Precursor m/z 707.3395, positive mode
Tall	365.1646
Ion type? [2M+Na]+. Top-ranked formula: C20H23FN2O2. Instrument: Bruker timsTOF Pro 2. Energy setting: 40 eV. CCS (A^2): 265.1.
